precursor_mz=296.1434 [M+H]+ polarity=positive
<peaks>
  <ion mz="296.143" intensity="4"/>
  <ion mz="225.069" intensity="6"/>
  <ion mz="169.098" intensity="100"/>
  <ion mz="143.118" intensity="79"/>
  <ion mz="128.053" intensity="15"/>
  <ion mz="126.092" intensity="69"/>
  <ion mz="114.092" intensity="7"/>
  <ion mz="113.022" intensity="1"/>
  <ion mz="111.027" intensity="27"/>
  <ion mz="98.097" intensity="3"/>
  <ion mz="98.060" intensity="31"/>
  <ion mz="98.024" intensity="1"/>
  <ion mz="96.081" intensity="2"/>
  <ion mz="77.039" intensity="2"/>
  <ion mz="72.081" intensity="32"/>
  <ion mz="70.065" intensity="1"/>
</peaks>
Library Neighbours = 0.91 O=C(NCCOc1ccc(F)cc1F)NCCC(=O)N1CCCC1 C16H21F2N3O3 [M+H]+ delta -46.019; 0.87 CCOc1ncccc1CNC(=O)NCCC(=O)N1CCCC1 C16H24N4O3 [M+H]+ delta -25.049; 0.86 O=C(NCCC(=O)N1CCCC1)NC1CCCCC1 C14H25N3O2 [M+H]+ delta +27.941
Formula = C14H21N3O2S
Fragments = 169.098 C8H13N2O2+, 143.118 C7H15N2O+, 128.053 C6H10NS+, 126.092 C7H12NO+, 114.092 C6H12NO+, 111.027 C6H7S+, 98.060 C5H8NO+, 72.081 C4H10N+
Rdbe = 6
Name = 1-[3-oxo-3-(pyrrolidin-1-yl)propyl]-3-[2-(thiophen-2-yl)ethyl]urea
Smiles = O=C(NCCC(=O)N1CCCC1)NCCc1cccs1
Instrument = Bruker timsTOF Pro 2
Collision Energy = stepped 20/40/60 eV
Ccs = 168.1
